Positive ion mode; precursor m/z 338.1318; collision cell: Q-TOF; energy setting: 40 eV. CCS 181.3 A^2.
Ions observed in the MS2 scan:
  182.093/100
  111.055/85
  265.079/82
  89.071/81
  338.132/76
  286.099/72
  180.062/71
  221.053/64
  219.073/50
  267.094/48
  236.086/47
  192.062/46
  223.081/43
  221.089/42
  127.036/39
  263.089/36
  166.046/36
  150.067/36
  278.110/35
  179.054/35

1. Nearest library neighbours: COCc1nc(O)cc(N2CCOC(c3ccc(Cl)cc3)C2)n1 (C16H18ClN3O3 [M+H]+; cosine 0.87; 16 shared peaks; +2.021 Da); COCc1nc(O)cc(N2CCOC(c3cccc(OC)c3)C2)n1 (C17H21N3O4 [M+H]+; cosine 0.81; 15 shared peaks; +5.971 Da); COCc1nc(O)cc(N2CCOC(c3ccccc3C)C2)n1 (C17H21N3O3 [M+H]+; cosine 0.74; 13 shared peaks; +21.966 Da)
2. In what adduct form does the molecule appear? [M+H]+
3. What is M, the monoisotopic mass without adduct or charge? 337.1238
4. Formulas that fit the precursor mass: C16H17F2N3O3 (+2.2 ppm), C13H22Cl2FN5 (+2.7 ppm), C13H21ClF5NO (+4.0 ppm), C16H17F6N (-5.9 ppm), C11H20FN5O4S (+7.5 ppm); 59 CHNOPSFCl formulas within 10 ppm
5. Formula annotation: C16H17F2N3O3
6. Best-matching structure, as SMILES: COCc1nc(O)cc(N2CCOC(c3ccc(F)c(F)c3)C2)n1
